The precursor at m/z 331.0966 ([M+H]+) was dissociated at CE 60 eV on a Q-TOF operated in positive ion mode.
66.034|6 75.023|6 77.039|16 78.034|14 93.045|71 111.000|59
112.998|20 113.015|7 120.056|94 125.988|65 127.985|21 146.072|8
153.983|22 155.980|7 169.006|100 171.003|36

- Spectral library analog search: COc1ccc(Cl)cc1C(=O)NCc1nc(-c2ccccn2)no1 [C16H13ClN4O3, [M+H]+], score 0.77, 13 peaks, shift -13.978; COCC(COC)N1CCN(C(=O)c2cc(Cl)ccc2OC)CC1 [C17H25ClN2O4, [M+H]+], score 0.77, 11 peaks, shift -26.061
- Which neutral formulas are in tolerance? C13H18N2O6S (+2.3 ppm), C16H15ClN4O2 (+2.9 ppm), C14H19FN2O2S2 (+6.4 ppm), C16H20F2OS2 (-9.2 ppm), C10H14N6O7 (-9.3 ppm); 83 CHNOPSFCl formulas within 10 ppm
- Formula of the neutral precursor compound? C16H15ClN4O2
- Peak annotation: 169.006 C8H6ClO2+; 146.072 C8H8N3+; 120.056 C6H6N3+; 111.000 C6H4Cl+; 77.039 C6H5+
- Which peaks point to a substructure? 77.039 = phenyl
- Library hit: 5-chloro-2-methoxy-N-(1-{[1,2,4]triazolo[4,3-a]pyridin-3-yl}ethyl)benzamide
- Proposed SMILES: COc1ccc(Cl)cc1C(=O)NC(C)c1nnc2ccccn12
